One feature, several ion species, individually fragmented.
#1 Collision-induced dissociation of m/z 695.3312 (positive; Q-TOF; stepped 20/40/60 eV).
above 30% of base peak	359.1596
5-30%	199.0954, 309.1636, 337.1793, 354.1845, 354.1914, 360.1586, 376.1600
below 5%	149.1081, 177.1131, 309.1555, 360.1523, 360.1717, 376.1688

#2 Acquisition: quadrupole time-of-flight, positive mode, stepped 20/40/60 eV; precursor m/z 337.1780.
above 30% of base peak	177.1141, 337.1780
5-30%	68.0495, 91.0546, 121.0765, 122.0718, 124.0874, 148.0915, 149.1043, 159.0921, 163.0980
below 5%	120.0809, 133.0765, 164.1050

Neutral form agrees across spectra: 336.1710 from 695.3312 as [2M+Na]+; 336.1707 from 337.1780 as [M+H]+.
Question: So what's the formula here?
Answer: C18H20N6O
Question: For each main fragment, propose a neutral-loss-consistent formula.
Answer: from the [M+H]+ precursor, 177.1141 C9H13N4+; 124.0874 C6H10N3+; 122.0718 C6H8N3+; 121.0765 C7H9N2+; 68.0495 C4H6N+
Question: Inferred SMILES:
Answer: c1cc(C)ccc1-c1noc(CN2CCn3c(nnc3C3CC3)C2)n1
